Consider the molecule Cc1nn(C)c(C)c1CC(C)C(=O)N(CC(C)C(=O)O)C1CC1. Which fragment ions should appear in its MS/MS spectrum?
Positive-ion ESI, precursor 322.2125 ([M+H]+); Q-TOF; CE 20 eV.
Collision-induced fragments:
{123.092=82 144.103=10 179.119=19 197.129=10 304.203=2 322.213=100}
